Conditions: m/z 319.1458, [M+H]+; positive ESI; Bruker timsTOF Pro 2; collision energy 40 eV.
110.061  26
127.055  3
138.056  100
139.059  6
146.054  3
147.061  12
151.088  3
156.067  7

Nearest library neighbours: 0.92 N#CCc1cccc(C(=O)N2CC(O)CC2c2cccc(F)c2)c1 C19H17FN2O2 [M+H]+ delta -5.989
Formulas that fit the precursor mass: C19H23ClO2 (-0.4 ppm), C17H19FN2O3 (+1.7 ppm), C15H21F3N2S (+2.4 ppm), C17H22ClF3 (+7.3 ppm), C15H19ClN6 (+8.0 ppm); 45 CHNOPSFCl formulas within 10 ppm
Provide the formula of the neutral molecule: C17H19FN2O3
Structure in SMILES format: CCCc1nc(C(=O)N2CC(O)CC2c2cccc(F)c2)co1
